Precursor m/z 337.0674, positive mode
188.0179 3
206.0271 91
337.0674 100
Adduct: [M+H]+. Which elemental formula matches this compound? C15H16N2O3S2. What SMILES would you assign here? CS(=O)(=O)C1CCN(C(=O)c2ncsc2-c2ccccc2)C1. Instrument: Orbitrap ID-X. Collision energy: NCE 15.
